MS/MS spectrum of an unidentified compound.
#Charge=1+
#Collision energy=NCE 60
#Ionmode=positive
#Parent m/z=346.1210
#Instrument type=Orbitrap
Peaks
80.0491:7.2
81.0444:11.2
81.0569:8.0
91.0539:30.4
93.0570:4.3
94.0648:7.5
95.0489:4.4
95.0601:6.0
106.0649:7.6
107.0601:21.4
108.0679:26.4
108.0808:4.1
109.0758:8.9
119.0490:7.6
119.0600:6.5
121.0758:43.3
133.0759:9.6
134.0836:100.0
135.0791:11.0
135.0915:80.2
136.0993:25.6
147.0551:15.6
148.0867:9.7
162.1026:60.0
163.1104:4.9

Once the [M+H]+ adduct is accounted for, M = 346.1210 - 1.0073 = 345.1137 Da.
The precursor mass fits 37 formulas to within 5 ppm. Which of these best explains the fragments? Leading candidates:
C14H17F2N3O5 +0.3 ppm, 100%
C17H19N3O3S -2.9 ppm, 100%
C17H16FN3O4 +3.6 ppm, 100%
C15H13F2N7O -3.6 ppm, 100%
Tie-break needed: C17H19N3O3S = C14H17F2N3O5 on fragment coverage. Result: C17H19N3O3S (-2.9 ppm, RDBE 10).
Main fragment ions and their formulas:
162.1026 C9H12N3+, loss of C8H8O3S
136.0993 C8H12N2+, loss of C9H8NO3S
135.0915 C8H11N2+, loss of C9H9NO3S
134.0836 C8H10N2+, loss of C9H10NO3S
121.0758 C7H9N2+, loss of C10H11NO3S
108.0679 C6H8N2+, loss of C11H12NO3S
91.0539 C7H7+, loss of C10H13N3O3S
Structural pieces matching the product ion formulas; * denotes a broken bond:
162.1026 *N1CCn2nc(C3CC3)cc2C1
108.0679 *c1cc(C2CC2)nn1*
Compound: CC(=O)c1ccc(S(=O)(=O)N2CCn3nc(C4CC4)cc3C2)cc1; Formula: C17H19N3O3S
